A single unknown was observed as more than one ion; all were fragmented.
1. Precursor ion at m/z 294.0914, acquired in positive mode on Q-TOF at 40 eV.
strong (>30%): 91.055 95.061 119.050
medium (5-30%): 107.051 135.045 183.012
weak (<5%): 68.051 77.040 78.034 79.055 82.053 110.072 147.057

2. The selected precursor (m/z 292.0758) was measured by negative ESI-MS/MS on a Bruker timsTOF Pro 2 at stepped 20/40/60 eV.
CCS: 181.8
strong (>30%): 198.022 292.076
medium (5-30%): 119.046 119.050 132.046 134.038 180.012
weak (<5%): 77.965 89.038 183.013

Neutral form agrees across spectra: 293.0841 from 294.0914 as [M+H]+; 293.0831 from 292.0758 as [M-H]-.
Which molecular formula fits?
C13H15N3O3S
What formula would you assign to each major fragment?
from the [M-H]- precursor, 198.022 C8H8NO3S-, 180.012 C8H6NO2S-, 119.050 C8H7O-, 89.038 C7H5-, 77.965 NO2S-
Annotated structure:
O=S(=O)(NCCc1cn[nH]c1)c1cccc2c1OCC2
Chemical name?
N-[2-(1H-pyrazol-4-yl)ethyl]-2,3-dihydro-1-benzofuran-7-sulfonamide
